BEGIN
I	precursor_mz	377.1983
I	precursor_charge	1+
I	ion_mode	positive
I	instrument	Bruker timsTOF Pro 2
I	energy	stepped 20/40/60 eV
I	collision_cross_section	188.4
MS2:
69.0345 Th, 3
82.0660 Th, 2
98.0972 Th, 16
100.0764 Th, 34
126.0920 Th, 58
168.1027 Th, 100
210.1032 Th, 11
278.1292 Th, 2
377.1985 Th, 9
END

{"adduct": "[M+H]+", "formula": "C22H24N4O2", "fragments": "210.1032 C13H12N3+; 168.1027 C9H14NO2+; 126.0920 C7H12NO+; 100.0764 C5H10NO+; 98.0972 C6H12N+", "smiles": "CC(CC(=O)Nc1ccccc1-c1nc2ccccc2[nH]1)N1CCCCC1=O"}
